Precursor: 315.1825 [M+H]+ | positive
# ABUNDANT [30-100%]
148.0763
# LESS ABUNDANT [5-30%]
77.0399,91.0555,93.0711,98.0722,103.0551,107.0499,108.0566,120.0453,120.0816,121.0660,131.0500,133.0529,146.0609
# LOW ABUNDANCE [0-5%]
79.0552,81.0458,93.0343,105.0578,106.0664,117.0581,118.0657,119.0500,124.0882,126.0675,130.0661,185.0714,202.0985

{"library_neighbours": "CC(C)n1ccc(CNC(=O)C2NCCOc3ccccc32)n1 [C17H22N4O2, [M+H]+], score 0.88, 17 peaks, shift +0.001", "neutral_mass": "314.1743", "formula": "C17H22N4O2", "smiles": "c1cccc2c1OCCNC2C(=O)Nc1cc(C)n(C(C)C)n1", "instrument": "Bruker timsTOF Pro 2", "collision_energy": "60 eV", "ccs": "177.0"}
